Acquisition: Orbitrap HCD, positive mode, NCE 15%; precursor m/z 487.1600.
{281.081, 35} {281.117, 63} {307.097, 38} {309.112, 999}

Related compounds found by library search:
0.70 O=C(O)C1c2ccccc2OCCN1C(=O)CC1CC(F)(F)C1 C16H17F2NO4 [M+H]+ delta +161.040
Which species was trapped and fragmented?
[M+H-H2O]+
Calculate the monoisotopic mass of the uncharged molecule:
504.1632
What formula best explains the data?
C25H28O11
Annotated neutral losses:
C6H12O6 (a hexose) to 307.097
Degrees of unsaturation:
12
Class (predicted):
Phenylpropanoids and polyketides > 2-arylbenzofuran flavonoids
Proposed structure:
C(O)(CCOC1OC(CO)C(O)C(O)C1O)c1cc(OC)c2oc(-c3ccc4c(c3)OCO4)cc2c1
Detected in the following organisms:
Styrax obassis
